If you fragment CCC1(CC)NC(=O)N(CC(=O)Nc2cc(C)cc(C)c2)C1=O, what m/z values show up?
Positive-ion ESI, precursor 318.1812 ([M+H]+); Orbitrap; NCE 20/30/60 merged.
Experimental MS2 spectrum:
58.065 <6>
69.070 <7>
70.065 <10>
98.096 <35>
112.075 <19>
122.096 <8>
141.102 <100>
169.097 <38>
187.108 <89>
197.092 <41>
300.171 <13>
318.182 <21>
